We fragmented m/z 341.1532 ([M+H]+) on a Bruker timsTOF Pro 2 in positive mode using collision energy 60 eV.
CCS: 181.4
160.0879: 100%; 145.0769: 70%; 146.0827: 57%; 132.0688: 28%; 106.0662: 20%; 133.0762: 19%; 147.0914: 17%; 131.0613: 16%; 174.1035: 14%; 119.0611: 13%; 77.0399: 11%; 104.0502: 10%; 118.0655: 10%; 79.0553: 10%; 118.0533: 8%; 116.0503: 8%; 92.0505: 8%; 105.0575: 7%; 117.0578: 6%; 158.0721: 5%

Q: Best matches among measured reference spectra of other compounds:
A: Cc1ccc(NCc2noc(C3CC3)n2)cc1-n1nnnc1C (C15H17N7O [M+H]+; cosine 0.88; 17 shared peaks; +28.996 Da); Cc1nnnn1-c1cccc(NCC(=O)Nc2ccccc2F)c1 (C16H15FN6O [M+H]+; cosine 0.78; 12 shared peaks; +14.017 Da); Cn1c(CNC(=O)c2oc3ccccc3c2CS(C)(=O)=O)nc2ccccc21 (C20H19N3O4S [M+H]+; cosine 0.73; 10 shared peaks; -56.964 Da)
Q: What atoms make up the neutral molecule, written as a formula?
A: C17H17FN6O
Q: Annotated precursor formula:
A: C17H18FN6O+
Q: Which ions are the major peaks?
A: 147.0914 C9H11N2+; 133.0762 C8H9N2+; 118.0655 C8H8N+
Q: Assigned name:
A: N-(3-fluorophenyl)-2-{[4-methyl-3-(5-methyl-1H-1,2,3,4-tetrazol-1-yl)phenyl]amino}acetamide
Q: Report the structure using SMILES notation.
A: Cc1ccc(NCC(=O)Nc2cccc(F)c2)cc1-n1nnnc1C
